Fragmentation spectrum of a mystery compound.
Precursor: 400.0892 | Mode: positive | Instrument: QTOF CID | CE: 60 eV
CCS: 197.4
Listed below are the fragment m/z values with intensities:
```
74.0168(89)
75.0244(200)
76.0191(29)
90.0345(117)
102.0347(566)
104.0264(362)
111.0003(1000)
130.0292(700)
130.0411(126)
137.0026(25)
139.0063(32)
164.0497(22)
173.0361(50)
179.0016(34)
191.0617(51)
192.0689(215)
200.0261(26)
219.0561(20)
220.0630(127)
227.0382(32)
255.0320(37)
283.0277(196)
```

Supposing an [M+H]+ ion, M works out to 400.0892 - 1.0073 = 399.0819 Da.
Of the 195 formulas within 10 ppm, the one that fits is C20H18ClN3O2S (+2.8 ppm, RDBE 13).
Taking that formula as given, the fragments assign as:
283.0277 C15H8ClN2O2+, loss of C5H11NS
255.0320 C14H8ClN2O+, loss of C6H11NOS
192.0689 C13H8N2+, loss of C7H11ClNO2S
130.0292 C8H4NO+, loss of C12H15ClN2OS
111.0003 C6H4Cl+, loss of C14H15N3O2S
102.0347 C7H4N+, loss of C13H15ClN2O2S
90.0345 C6H4N+, loss of C14H15ClN2O2S
75.0244 C6H3+, loss of C14H16ClN3O2S
74.0168 C3H6S+, loss of C17H13ClN3O2
Interpreted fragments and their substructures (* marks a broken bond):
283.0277 *C(=O)c1ccccc1-c1nc(-c2cccc(Cl)c2)no1
255.0320 *c1ccccc1-c1nc(-c2cccc(Cl)c2)no1
111.0003 *c1cccc(Cl)c1
Correct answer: O=C(NC1CCSCC1)c1ccccc1-c1nc(-c2cccc(Cl)c2)no1 with formula C20H18ClN3O2S
